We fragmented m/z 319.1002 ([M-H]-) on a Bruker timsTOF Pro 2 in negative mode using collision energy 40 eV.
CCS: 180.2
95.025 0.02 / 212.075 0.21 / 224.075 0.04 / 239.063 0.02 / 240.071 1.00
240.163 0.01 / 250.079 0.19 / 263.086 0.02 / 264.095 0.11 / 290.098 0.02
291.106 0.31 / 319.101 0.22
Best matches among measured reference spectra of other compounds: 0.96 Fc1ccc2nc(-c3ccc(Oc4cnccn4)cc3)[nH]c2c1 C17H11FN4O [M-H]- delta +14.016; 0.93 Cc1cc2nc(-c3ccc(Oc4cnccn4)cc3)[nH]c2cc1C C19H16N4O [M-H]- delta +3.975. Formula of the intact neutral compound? C18H13FN4O. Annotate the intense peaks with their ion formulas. 291.106 C17H12FN4-, 240.071 C14H9FN2O-, 224.075 C14H9FN2-, 212.075 C13H9FN2-. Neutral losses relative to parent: CO (carbon monoxide) to 291.106. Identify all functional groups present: benzene ring; imidazole; aryl fluoride. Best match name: 7-fluoro-5-methyl-2-[4-(pyrazin-2-yloxy)phenyl]-1H-1,3-benzodiazole. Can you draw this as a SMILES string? Cc1cc(F)c2[nH]c(-c3ccc(Oc4cnccn4)cc3)nc2c1.
